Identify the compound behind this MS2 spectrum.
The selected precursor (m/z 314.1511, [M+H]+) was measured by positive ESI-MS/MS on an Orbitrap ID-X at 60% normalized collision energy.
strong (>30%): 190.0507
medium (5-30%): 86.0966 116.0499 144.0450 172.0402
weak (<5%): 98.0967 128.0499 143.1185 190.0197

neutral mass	313.1426
formula	C17H19N3O3
groups	amide, benzene ring, pyridine, pyrrolidine
smiles	c1(=O)c(C(=O)NCC(=O)N2CCC(C)C2)c[nH]c2ccccc12
name	4-hydroxy-N-[2-(3-methylpyrrolidin-1-yl)-2-oxoethyl]quinoline-3-carboxamide
